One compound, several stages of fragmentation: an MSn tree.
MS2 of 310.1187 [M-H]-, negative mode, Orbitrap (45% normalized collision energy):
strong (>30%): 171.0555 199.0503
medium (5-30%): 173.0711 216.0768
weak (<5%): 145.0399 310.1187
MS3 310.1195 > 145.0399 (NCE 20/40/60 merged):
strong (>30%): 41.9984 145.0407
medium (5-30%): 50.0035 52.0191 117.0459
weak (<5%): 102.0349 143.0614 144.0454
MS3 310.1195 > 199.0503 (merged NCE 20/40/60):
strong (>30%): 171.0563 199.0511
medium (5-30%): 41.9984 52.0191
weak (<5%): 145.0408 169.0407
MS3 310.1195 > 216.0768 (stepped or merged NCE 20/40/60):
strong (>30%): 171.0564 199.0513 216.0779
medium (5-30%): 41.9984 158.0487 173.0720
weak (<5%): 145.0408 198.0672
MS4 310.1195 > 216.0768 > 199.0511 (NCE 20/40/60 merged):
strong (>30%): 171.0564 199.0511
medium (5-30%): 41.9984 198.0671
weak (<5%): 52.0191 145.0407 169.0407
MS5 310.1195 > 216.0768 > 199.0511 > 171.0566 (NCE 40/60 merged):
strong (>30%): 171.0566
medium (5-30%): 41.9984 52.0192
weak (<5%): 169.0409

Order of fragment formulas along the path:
C17H16N3O3- -(C9H11NO2)-> C8H5N2O-
C17H16N3O3- -(C6H9NO)-> C11H7N2O2-
C17H16N3O3- -(C6H6O)-> C11H10N3O2- -(H3N)-> C11H7N2O2- -(CO)-> C10H7N2O-
formula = C17H17N3O3
smiles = O=C(CCc1nc(=O)c2ccccc2[nH]1)NCCc1ccco1
